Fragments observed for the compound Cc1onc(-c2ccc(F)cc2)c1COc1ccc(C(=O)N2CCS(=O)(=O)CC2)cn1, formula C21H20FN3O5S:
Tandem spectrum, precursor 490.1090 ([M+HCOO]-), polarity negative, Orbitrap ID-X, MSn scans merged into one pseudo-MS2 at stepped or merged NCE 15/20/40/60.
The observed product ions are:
strong (>30%): 44.998 255.044 [C10H11N2O4S-]
medium (5-30%): 94.030 [C5H4NO-] 163.051 [C8H7N2O2-] 110.036
weak (<5%): 118.041
